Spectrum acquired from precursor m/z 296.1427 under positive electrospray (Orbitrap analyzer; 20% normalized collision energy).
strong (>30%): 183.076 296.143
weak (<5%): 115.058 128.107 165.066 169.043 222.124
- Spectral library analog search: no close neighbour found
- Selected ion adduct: [M+H]+
- Formula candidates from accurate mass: C14H21N3O2S (-0.1 ppm), C14H18F5N (-1.8 ppm), C11H19F2N3O4 (+3.6 ppm), C9H16F3N7O (-4.8 ppm); 10 CHNOPSFCl formulas within 5 ppm
- Empirical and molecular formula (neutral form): C14H21N3O2S
- SMILES: Cc1nn(C)c(=O)c(C(=O)N2CC(C)SC(C)C2)c1C
